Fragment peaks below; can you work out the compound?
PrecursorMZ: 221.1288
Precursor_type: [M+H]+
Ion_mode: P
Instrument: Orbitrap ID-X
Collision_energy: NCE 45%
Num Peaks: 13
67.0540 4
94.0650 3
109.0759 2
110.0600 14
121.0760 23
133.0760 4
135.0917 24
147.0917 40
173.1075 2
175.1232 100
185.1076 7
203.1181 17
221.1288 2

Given [M+H]+, one obtains M = 221.1288 - 1.0073 = 220.1215 Da.
Within 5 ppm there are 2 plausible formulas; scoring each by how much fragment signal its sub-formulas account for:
C12H16N2O2 +1.6 ppm, 97%
C9H17FN2O3 -3.6 ppm, 2%
C12H16N2O2 is favoured by the fragmentation data (+1.6 ppm; RDBE 6).
Can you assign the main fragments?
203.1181 C12H15N2O+, loss of water (H2O)
185.1076 C12H13N2+, loss of two waters (H4O2)
175.1232 C11H15N2+, loss of formic acid (or H2O + CO) (CH2O2)
147.0917 C9H11N2+, loss of C3H6O2 (methyl acetate or propionic acid)
135.0917 C8H11N2+, loss of C4H6O2
133.0760 C8H9N2+, loss of C4H8O2
121.0760 C7H9N2+, loss of C5H8O2
110.0600 C6H8NO+, loss of C6H9NO
67.0540 C5H7+, loss of C7H10N2O2
Fragment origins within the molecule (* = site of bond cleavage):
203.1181 *C(=O)C1CCCN(c2ccc(C)cn2)C1
175.1232 *C1CCCN(c2ccc(C)cn2)C1
110.0600 *C(=O)C1CCCN(*)C1
Final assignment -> 1-(5-METHYLPYRIDIN-2-YL)PIPERIDINE-3-CARBOXYLIC ACID, C12H16N2O2, Cc1ccc(N2CCCC(C(=O)O)C2)nc1
